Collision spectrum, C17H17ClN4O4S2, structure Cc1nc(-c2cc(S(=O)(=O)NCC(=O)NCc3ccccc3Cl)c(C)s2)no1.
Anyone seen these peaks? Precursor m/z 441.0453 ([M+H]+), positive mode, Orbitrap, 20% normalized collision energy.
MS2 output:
125.015/999,142.041/38,181.052/132,226.994/31,261.010/77,263.040/37,305.051/40,396.024/32
